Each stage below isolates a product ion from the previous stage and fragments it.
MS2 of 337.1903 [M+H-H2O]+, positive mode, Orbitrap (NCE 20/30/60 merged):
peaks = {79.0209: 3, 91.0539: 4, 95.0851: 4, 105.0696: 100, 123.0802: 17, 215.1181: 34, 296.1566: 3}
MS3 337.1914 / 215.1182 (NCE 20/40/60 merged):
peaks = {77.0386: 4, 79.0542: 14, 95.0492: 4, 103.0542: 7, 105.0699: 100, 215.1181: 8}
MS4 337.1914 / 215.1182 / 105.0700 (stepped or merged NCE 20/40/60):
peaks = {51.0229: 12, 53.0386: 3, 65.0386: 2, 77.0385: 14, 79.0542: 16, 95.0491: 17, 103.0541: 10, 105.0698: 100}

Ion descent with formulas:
C21H25N2O2+, minus C8H10O gives C13H15N2O+, minus C5H6N2O gives C8H9+
{"formula": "C21H26N2O3", "smiles": "C1CCCC(O)(CC(=O)Nc2cccn(Cc3ccc(C)cc3)c2=O)C1"}
